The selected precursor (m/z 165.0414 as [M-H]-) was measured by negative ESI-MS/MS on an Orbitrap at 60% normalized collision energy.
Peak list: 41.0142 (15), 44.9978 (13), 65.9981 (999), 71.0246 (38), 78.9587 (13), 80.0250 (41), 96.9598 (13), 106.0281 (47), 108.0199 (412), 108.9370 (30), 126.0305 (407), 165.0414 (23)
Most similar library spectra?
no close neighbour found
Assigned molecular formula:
C6H6N4O2
Any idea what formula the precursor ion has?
C6H5N4O2-
Label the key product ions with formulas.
106.0281 C4H2N4-
Functional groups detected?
imidazole, pyrimidine
What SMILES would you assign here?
Cn1c(=O)[nH]c2nc[nH]c2c1=O
Molecule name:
1-methylxanthine
source_family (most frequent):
Theaceae
